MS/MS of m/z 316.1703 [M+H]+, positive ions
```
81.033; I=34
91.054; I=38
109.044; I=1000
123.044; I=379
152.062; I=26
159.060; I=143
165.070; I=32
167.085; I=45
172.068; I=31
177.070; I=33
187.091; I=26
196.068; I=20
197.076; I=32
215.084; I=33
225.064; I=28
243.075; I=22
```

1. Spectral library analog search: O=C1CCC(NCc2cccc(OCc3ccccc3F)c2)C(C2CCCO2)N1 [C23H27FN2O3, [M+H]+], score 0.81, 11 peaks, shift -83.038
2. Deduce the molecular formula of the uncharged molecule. C19H22FNO2
3. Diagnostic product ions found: 109.044 = fluorobenzyl, 91.054 = benzyl/tropylium
4. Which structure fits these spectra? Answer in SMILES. c1ccc(F)c(COc2cccc(CNCC3CCCO3)c2)c1
5. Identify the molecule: N-{3-[(2-fluorobenzyl)oxy]benzyl}-N-(tetrahydro-2-furanylmethyl)amine
6. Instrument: Orbitrap ID-X
7. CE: 60% (normalized)
